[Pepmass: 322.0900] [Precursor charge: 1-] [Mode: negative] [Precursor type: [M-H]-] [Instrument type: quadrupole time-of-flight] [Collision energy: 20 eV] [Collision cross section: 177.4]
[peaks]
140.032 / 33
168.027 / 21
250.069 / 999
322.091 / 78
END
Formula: C16H15F2NO4
Fragments: 250.069 C13H10F2NO2-; 140.032 C7H4F2N-
Groups: carboxylic acid; amide; benzene ring; furan; aryl fluoride
Smiles: C(c1ccc(F)c(F)c1)N(CCC(=O)O)C(=O)c1coc(C)c1
